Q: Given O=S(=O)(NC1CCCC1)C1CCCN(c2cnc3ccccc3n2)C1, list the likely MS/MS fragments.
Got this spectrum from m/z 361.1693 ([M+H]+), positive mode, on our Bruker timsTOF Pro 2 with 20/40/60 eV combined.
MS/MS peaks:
strong (>30%): 184.0878 212.1192 361.1705
medium (5-30%): 129.0453 158.0721 170.0727 276.0808
weak (<5%): 102.0343 131.0612 144.0681 157.0769 183.0797
